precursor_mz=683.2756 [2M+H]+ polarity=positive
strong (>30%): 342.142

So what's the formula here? C19H17F2N3O
What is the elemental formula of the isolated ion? C38H35F4N6O2+
MS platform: Bruker timsTOF Pro 2
Collision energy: 40 eV
CCS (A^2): 249.8
